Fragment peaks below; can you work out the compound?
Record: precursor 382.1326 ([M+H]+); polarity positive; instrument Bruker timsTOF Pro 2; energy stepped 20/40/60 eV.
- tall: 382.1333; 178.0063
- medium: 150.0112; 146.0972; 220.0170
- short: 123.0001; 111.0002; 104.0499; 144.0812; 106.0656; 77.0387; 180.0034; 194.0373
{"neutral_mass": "381.1244", "fragments": "220.0170 C11H7ClNO2+; 178.0063 C9H5ClNO+; 150.0112 C8H5ClN+; 146.0972 C10H12N+; 111.0002 C6H4Cl+", "formula": "C21H20ClN3O2", "rdbe": "13", "groups": "amide, aniline nitrogen, benzene ring, pyrrolidine, aryl chloride", "smiles": "Cc1onc(-c2ccccc2Cl)c1C(=O)NC1CCN(c2ccccc2)C1"}
